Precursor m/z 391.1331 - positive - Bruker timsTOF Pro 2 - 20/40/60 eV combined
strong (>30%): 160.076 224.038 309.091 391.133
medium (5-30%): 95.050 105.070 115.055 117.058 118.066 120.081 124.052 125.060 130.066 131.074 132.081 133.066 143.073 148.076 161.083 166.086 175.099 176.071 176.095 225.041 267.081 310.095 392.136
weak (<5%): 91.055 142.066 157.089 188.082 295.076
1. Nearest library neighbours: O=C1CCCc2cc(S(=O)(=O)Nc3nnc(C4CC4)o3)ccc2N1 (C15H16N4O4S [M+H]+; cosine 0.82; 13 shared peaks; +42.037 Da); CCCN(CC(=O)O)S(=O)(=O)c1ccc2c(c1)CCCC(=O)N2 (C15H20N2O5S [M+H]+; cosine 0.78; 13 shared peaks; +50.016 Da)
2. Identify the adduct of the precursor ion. [M+H]+
3. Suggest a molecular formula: C19H22N2O5S
4. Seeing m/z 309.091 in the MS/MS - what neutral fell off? C5H6O
5. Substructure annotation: lactam; sulfonamide; benzene ring; morpholine; furan
6. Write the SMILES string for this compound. S(=O)(=O)(c1ccc2c(c1)CCCC(=O)N2)N1CCOCC1c1ccc(C)o1
